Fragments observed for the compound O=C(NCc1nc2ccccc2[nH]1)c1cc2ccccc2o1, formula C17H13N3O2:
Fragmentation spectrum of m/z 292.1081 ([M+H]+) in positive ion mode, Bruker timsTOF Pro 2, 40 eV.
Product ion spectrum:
77.0391   3% = C6H5+; 89.0395   4% = C7H5+; 104.0503   8%; 131.0613   100% = C8H7N2+; 145.0292   31% = C9H5O2+; 162.0559   2% = C9H8NO2+
CCS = 171.8
